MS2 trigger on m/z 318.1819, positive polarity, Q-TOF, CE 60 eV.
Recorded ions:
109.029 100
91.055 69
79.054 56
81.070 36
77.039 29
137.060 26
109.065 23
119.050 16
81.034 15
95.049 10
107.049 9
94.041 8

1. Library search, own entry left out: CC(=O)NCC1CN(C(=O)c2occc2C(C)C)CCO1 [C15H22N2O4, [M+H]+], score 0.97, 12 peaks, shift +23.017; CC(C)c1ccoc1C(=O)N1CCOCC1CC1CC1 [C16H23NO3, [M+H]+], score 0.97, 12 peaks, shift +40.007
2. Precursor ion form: [M+H]+
3. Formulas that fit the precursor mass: C12H26F3N3OS (-0.8 ppm), C9H25ClFN7O2 (+1.2 ppm), C17H23N3O3 (+2.2 ppm), C12H24ClN7O (+4.8 ppm); 22 CHNOPSFCl formulas within 10 ppm
4. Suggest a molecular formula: C17H23N3O3
5. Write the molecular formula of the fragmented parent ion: C17H24N3O3+
6. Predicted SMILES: CC(C)c1ccoc1C(=O)NC(c1nc(C2CC2)no1)C(C)C
7. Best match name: N-[1-(3-cyclopropyl-1,2,4-oxadiazol-5-yl)-2-methylpropyl]-3-(propan-2-yl)furan-2-carboxamide
